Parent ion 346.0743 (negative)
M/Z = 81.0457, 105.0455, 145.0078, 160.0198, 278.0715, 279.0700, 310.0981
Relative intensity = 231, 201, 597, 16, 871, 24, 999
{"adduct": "[M+Cl]-", "formula": "C12H17N5O3S", "fragments": "310.0981 C12H16N5O3S-, 278.0715 C11H12N5O2S-, 145.0078 C4H5N2O2S-, 105.0455 C6H5N2-, 81.0457 C4H5N2-", "groups": "methoxy; sulfonamide; pyrrolidine; imidazole; pyrazole", "smiles": "COC1CC(c2ncc[nH]2)N(S(=O)(=O)c2cnn(C)c2)C1", "instrument": "Bruker timsTOF Pro 2", "collision_energy": "stepped 20/40/60 eV", "ccs": "168.8"}
